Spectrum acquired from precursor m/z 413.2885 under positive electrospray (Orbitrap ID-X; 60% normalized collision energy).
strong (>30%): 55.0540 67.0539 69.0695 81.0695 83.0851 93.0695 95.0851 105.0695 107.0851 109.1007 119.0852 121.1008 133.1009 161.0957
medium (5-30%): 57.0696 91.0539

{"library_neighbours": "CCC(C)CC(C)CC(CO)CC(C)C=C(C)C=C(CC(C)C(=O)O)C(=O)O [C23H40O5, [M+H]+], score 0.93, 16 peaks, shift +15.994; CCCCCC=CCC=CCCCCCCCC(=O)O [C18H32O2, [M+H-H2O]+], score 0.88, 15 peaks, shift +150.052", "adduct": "[M+H]+", "formula": "C23H40O6", "smiles": "CC(=CC(C)CC(CO)CC(C)CC(C)C(C)O)C=C(CC(C)C(=O)O)C(=O)O"}
